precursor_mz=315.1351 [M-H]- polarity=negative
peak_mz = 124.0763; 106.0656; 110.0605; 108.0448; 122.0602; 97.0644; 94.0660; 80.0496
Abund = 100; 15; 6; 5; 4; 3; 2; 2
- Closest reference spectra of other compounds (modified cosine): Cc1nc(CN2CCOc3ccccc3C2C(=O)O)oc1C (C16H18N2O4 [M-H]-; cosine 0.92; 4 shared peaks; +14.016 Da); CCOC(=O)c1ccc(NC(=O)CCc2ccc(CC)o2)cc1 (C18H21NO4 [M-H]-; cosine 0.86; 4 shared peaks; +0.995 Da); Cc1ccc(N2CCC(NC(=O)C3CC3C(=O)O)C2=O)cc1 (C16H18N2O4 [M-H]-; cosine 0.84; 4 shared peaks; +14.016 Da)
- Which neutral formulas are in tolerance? C17H20N2O4 (+0.2 ppm), C20H19F3 (-4.8 ppm), C14H27ClF2OS (-4.9 ppm), C8H25N6O3PS (-7.2 ppm); 47 CHNOPSFCl formulas within 10 ppm
- MolecularFormula: C17H20N2O4
- Key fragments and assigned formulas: 124.0763 C7H10NO-; 122.0602 C7H8NO-; 110.0605 C6H8NO-; 108.0448 C6H6NO-; 106.0656 C7H8N-
- Canonical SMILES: o1c(C(C)C)cnc1CN1CCOc2ccccc2C1C(=O)O
- Instrument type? Bruker timsTOF Pro 2
- Energy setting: 20/40/60 eV combined
- CCS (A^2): 188.9
